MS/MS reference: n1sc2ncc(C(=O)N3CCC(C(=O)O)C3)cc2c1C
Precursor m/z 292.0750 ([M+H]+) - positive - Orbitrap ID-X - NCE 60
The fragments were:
64.018:6 68.049:5 70.065:4 82.995:6 107.060:6 107.990:12 110.006:17 118.052:5 122.006:10 124.021:14 128.016:11 149.016:10 151.032:56 167.027:57 177.012:31 179.027:100
